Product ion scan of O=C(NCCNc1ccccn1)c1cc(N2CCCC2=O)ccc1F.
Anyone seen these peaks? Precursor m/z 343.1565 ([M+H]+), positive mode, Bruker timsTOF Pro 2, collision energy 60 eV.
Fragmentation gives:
(78.0338, 30) C5H4N+|(121.0764, 52) C7H9N2+|(122.0405, 25) C7H5FN+|(130.0657, 19)|(150.0355, 82) C8H5FNO+|(178.0670, 100) C10H9FNO+|(205.0779, 36) C11H10FN2O+|(206.0617, 69) C11H9FNO2+.
